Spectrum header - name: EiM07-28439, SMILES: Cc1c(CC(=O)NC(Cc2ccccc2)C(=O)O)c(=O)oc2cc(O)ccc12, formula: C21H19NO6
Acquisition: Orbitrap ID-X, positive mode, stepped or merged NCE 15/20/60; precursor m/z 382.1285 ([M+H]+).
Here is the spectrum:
>30%: [189.0543 [C11H9O3+] 217.0493 [C12H9O4+]]
5-30%: [161.0595 [C10H9O2+]]
<5%: [105.0697 [C8H9+] 133.0647 [C9H9O+]]
